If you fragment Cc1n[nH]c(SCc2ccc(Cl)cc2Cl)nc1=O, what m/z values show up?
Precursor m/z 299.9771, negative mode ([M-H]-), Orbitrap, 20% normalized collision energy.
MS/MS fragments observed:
57.9751 [60]  194.9779 [84]  231.0195 [25]  263.9993 [22]  299.9760 [999]
